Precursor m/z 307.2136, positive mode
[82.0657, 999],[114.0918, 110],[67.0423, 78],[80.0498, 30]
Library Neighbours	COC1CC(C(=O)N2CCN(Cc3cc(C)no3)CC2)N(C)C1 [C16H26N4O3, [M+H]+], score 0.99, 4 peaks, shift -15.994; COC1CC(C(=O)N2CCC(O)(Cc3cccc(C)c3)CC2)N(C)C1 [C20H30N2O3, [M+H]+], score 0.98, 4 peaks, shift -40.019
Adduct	[M+H]+
Candidate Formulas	C9H26N10S (+0.2 ppm), C16H26N4O2 (+2.4 ppm), C9H23FN10O (+7.5 ppm), C13H30N4O2S (-8.6 ppm); 11 CHNOPSFCl formulas within 10 ppm
Formula	C16H26N4O2
Fragments	114.0918 C6H12NO+; 82.0657 C5H8N+; 80.0498 C5H6N+; 67.0423 C4H5N+
Rdbe	6
Smiles	COC1CC(C(=O)N2CCC(Cn3cccn3)CC2)N(C)C1
Instrument	Bruker timsTOF Pro 2
Collision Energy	60 eV
Ccs	173.7
